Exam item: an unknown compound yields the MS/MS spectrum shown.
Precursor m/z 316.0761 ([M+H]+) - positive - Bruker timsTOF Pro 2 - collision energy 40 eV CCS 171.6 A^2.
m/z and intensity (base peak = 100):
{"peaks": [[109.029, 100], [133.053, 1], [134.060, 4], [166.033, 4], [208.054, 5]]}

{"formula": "C15H13N3O3S", "groups": "amide; methoxy; benzene ring; furan", "smiles": "COc1ccc(-c2nsc(NC(=O)c3ccoc3C)n2)cc1", "name": "N-[3-(4-methoxyphenyl)-1,2,4-thiadiazol-5-yl]-2-methylfuran-3-carboxamide"}
